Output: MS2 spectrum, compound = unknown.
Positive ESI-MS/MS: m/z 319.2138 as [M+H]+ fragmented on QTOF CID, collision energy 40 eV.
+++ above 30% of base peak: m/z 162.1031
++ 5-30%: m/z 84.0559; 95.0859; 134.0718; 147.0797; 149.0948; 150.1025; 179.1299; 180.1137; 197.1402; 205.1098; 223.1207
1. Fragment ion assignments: 205.1098 C10H13N4O+, 197.1402 C9H17N4O+, 179.1299 C9H15N4+, 162.1031 C9H12N3+, 95.0859 C7H11+
2. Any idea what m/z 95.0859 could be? C7H11+
3. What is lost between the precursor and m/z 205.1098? C7H14O
4. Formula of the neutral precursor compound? C17H26N4O2
5. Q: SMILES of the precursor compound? Cn1cnnc1C1CC(O)C(CNC(=O)C(C2CC2)C2CC2)C1
